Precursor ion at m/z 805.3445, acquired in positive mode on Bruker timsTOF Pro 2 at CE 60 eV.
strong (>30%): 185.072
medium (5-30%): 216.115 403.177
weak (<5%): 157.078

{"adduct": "[2M+H]+", "formula": "C23H22N4O3", "smiles": "Cc1nc2ccc(C(=O)N(C)C3CC(=O)N(Cc4ccccc4)C3=O)cc2nc1C"}
